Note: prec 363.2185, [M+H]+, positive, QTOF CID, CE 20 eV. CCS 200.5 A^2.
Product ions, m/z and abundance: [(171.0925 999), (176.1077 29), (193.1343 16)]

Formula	C22H26N4O
Smiles	CC(NCc1cccc(N2CCOCC2)c1)c1ccc(-n2ccnc2)cc1
